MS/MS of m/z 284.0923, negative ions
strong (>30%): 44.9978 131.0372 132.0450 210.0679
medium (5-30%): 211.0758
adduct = [M+HCOO]-
formula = C15H13NO2
class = Phenylpropanoids and polyketides > Stilbenes
smiles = N#CC(Cc1ccc(O)cc1)c1ccc(O)cc1
instrument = Orbitrap ID-X
collision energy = 60% (normalized)
